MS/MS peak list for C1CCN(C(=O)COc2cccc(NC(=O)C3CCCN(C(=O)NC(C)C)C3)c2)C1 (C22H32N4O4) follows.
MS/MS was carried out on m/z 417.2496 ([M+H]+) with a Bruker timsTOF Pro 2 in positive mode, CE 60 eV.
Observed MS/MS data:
strong (>30%): 84.081 [C5H10N+]
medium (5-30%): 72.081 [C4H10N+] 109.052 112.076 [C6H10NO+] 113.084 122.061 [C7H8NO+] 150.055 [C8H8NO2+] 201.103 [C12H13N2O+] 221.129 [C12H17N2O2+]
weak (<5%): 70.066 [C4H8N+] 85.053 92.050 [C6H6N+] 94.065 [C6H8N+] 148.040 [C8H6NO2+] 215.117 [C13H15N2O+] 247.109 [C13H15N2O3+]
Ion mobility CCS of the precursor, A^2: 198.1
